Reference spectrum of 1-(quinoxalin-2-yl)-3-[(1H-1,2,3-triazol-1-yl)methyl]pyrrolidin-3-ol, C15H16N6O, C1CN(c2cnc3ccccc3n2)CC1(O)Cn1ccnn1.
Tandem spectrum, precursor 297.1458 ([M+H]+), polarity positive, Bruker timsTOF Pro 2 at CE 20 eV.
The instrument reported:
297.1465 999 C15H17N6O+
228.1143 136 C13H14N3O+
226.0987 30 C13H12N3O+
212.1191 32 C13H14N3+
210.1038 157 C13H12N3+
198.1035 97 C12H12N3+
158.0722 603 C9H8N3+
146.0722 134 C8H8N3+
129.0458 20 C8H5N2+
Ion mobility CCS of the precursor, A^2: 166.2
